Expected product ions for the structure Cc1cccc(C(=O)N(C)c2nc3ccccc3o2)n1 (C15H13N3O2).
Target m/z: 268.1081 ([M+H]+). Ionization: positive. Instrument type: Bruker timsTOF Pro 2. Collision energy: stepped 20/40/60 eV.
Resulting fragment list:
| m/z | rel. int. | ion |
|---|---|---|
| 268.1086 | 18 | C15H14N3O2+ |
| 133.0765 | 15 | C8H9N2+ |
| 120.0449 | 25 | C7H6NO+ |
| 92.0496 | 100 | C6H6N+ |
| 65.0387 | 9 |  |
